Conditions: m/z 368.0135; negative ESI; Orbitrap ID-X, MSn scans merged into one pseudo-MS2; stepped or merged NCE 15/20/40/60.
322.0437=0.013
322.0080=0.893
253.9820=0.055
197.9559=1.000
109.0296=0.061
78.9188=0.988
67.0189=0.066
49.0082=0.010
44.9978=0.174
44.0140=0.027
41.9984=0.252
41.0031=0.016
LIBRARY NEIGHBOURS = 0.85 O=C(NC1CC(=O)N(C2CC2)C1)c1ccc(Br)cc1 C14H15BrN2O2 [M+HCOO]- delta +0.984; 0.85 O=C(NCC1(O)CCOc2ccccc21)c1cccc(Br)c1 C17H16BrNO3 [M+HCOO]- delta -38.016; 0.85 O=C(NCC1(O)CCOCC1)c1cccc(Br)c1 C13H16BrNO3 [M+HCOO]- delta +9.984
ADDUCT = [M+HCOO]-
FORMULA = C14H14BrNO3
PRECURSOR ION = C15H15BrNO5-
FRAGMENTS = 322.0080 C14H13BrNO3-, 197.9559 C7H5BrNO-, 78.9188 Br-, 67.0189 C4H3O-, 41.9984 CNO-
SMILES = O=C(NCCC(O)c1ccoc1)c1cccc(Br)c1
